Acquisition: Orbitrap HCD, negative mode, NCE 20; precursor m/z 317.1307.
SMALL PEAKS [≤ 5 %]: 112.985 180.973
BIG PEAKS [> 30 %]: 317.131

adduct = [M-H]-
candidate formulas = C17H19FN2O3 (0.0 ppm), C13H23F4O2P (+2.5 ppm), C12H22F4N2OS (-2.9 ppm), C12H19F5N2O2 (+4.1 ppm); 22 CHNOPSFCl formulas within 5 ppm
formula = C17H19FN2O3
